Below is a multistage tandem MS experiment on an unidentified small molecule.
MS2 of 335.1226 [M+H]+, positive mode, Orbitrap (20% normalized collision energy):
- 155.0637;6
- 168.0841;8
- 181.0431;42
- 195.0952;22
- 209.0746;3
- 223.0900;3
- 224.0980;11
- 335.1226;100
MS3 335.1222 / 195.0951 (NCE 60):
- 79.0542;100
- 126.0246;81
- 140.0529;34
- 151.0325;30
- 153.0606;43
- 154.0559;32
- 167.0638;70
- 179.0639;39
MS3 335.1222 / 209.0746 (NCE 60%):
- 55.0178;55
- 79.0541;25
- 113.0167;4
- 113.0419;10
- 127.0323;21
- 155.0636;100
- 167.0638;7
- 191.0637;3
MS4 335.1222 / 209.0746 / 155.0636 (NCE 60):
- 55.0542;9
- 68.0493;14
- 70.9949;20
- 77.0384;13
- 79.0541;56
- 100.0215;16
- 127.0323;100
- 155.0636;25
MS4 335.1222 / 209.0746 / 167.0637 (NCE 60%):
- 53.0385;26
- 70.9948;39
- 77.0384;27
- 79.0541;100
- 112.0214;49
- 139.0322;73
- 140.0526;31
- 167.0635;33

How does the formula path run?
C17H20FN2O2S+, minus C7H5FO2 gives C10H15N2S+
C17H20FN2O2S+, minus C7H7FO gives C10H13N2OS+, minus C3H2O gives C7H11N2S+
C17H20FN2O2S+, minus C7H7FO gives C10H13N2OS+, minus C2H2O gives C8H11N2S+
{"formula": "C17H19FN2O2S", "smiles": "CCC(Oc1ccc(F)cc1)C(=O)Nc1nc2c(s1)CCCC2"}
